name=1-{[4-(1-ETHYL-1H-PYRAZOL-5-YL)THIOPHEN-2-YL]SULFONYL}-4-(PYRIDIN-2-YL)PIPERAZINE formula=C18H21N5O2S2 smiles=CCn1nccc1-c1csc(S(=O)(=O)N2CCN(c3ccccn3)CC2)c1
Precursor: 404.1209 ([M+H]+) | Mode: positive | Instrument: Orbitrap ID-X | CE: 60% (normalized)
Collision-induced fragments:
56.0492 2 C3H6N+; 94.0520 2 C5H6N2+; 95.0599 100 C5H7N2+; 96.0439 4; 107.0599 12 C6H7N2+; 108.0677 3 C6H8N2+; 119.0599 7 C7H7N2+; 121.0755 9 C7H9N2+; 133.0755 5 C8H9N2+; 162.1022 2 C9H12N3+; 177.0478 2 C9H9N2S+
